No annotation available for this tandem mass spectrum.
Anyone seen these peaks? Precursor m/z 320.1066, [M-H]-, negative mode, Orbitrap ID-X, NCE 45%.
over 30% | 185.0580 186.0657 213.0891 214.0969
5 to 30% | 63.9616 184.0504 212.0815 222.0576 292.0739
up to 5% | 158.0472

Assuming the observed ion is [M-H]-, M is 320.1066 + 1.0073 = 321.1139 Da.
Formula: C15H19N3O3S, -2.6 ppm, RDBE 8 (one of 27 candidates at 5 ppm).
Key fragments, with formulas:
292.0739 C13H14N3O3S-, loss of ethylene (C2H4)
214.0969 C12H12N3O-, loss of C3H6O2S
213.0891 C12H11N3O-, loss of C3H7O2S
186.0657 C10H8N3O-, loss of C5H10O2S
185.0580 C10H7N3O-, loss of C5H11O2S
184.0504 C10H6N3O-, loss of C5H12O2S
63.9616 O2S-, loss of C15H18N3O
Likely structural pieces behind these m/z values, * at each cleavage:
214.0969 *Nc1cccc(-c2ccc(OCC)nn2)c1
213.0891 *Nc1cccc(-c2ccc(OCC)nn2)c1
186.0657 *Nc1cccc(-c2ccc(O*)nn2)c1
185.0580 *Nc1cccc(-c2ccc(O*)nn2)c1
Pretty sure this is CCCS(=O)(=O)Nc1cccc(-c2ccc(OCC)nn2)c1 - formula checks out as C15H19N3O3S.
